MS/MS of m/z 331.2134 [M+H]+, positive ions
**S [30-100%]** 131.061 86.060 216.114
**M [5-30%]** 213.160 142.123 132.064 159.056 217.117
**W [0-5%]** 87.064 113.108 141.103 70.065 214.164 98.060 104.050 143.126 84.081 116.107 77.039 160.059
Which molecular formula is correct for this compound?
C18H26N4O2
Label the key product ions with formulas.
216.114 C12H14N3O+, 213.160 C11H21N2O2+, 142.123 C8H16NO+, 131.061 C8H7N2+, 86.060 C4H8NO+
Annotated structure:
CN(CCN1CCOC(C)(C)C1)C(=O)Cn1cc2ccccc2n1
MS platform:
Bruker timsTOF Pro 2
Energy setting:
40 eV
Collision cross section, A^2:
172.7
